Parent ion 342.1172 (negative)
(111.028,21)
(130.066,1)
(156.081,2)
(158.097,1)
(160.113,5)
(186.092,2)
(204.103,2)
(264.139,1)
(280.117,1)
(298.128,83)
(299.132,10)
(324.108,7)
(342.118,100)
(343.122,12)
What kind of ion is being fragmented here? [M-H]-. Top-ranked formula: C19H21NO3S. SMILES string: Cc1cc(C(=O)N2CC(CCC(=O)O)Cc3ccccc32)c(C)s1. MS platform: Bruker timsTOF Pro 2. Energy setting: 20/40/60 eV combined. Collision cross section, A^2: 183.4.
